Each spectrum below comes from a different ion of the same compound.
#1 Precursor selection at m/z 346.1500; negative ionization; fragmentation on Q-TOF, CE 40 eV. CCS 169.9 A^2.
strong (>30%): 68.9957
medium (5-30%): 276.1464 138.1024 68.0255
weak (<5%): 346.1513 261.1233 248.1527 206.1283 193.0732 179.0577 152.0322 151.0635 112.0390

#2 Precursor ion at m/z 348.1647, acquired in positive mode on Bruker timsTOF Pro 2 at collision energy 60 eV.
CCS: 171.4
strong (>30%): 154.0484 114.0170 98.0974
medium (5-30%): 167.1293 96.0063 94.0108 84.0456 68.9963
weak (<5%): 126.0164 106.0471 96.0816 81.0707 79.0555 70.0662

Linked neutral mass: 347.1573 from 346.1500 as [M-H]-, 347.1574 from 348.1647 as [M+H]+
{"formula": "C14H20F3N5O2", "fragments": "from the [M-H]- precursor, 276.1464 C13H18N5O2-, 261.1233 C12H16F3N2O-, 138.1024 C7H12N3-, 68.9957 CF3-, 68.0255 C2H2N3-", "smiles": "CC(C)(NC(=O)C(F)(F)F)C(=O)N1CCCC(Cn2cncn2)C1"}
